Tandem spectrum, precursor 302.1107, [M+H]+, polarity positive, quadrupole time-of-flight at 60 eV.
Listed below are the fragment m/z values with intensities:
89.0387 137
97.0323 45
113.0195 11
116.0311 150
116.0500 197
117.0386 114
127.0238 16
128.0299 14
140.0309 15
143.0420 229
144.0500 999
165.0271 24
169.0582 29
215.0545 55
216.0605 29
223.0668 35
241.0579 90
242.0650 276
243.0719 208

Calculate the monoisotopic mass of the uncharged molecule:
301.1027
Formula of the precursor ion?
C16H14F2N3O+
Major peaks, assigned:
243.0719 C14H9F2N2+; 242.0650 C14H8F2N2+; 241.0579 C14H7F2N2+; 215.0545 C13H7F2N+; 144.0500 C6H6F2N2+; 143.0420 C6H5F2N2+; 116.0500 C8H6N+; 89.0387 C7H5+
Assignment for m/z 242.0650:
C14H8F2N2+
Which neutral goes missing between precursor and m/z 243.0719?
C2H5NO
State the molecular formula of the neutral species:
C16H13F2N3O
What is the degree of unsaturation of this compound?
11
Can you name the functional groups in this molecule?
amide, aniline nitrogen, nitrile, benzene ring, aryl fluoride
Elucidated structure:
CC(=O)Nc1cc(F)c(F)cc1NCc1ccccc1C#N
